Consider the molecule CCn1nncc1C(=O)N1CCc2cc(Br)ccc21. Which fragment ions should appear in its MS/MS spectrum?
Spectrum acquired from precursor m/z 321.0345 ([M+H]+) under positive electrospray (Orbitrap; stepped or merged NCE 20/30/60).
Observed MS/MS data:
m/z 70.0286 <50> C3H4NO+, 117.0570 <186> C8H7N+, 130.0648 <697> C9H8N+, 131.0727 <120>, 141.0570 <54>, 157.0757 <498>, 158.0837 <999>, 171.0551 <44>, 185.0709 <140>, 186.0788 <672>, 237.0023 <357>, 321.0343 <861> C13H14BrN4O+
